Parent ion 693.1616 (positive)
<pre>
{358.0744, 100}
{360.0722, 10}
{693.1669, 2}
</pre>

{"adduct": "[2M+Na]+", "neutral_mass": "335.0852", "formula": "C14H14FN5O2S", "instrument": "Bruker timsTOF Pro 2", "collision_energy": "20 eV", "ccs": "248.7"}
